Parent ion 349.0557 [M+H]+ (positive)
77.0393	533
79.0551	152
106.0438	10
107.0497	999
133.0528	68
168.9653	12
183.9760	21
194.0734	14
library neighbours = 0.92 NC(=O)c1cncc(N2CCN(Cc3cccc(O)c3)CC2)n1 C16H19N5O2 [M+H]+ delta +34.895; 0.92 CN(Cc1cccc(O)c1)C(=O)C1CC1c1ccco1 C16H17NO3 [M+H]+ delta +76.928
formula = C16H17BrN2O2
fragments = 107.0497 C7H7O+, 79.0551 C6H7+, 77.0393 C6H5+
smiles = CN(Cc1cccc(O)c1)C(C(N)=O)c1cccc(Br)c1
name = 2-(3-bromophenyl)-2-{[(3-hydroxyphenyl)methyl](methyl)amino}acetamide
instrument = Bruker timsTOF Pro 2
collision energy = 60 eV
ccs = 176.1
